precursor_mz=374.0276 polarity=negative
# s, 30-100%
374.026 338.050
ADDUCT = [M+Cl]-
FORMULA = C14H18BrN3O2
FRAGMENTS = 338.050 C14H17BrN3O2-
GROUPS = amide; tertiary amine; benzene ring; piperidine; aryl bromide
SMILES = C(N)(=O)C1CCN(CC(=O)Nc2ccc(Br)cc2)CC1
INSTRUMENT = Orbitrap ID-X
COLLISION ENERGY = NCE 15
